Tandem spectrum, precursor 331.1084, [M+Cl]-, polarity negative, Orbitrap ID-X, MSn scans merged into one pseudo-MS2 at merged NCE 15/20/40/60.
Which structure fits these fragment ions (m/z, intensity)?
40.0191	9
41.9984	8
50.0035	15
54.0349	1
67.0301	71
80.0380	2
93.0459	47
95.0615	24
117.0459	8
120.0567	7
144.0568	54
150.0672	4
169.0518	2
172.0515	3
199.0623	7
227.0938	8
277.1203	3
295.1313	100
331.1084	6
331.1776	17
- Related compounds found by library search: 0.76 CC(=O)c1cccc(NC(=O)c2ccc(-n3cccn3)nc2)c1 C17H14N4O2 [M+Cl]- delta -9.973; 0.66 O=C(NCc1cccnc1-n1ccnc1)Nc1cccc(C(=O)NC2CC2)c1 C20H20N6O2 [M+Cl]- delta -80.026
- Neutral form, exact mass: 296.1386
- Possible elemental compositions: C17H19F3O (+0.7 ppm), C15H16N6O (+1.5 ppm), C7H17F5N6O (+2.0 ppm), C13H21N4O2P (-4.1 ppm); 16 CHNOPSFCl formulas within 5 ppm
- What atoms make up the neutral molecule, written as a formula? C15H16N6O
- Which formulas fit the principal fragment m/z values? 295.1313 C15H15N6O-, 144.0568 C8H6N3-, 67.0301 C3H3N2-
- Which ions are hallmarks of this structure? 41.9984 = cyanate
- What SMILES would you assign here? C(C)c1cc(C(=O)NCc2cccnc2-n2ccnc2)n[nH]1
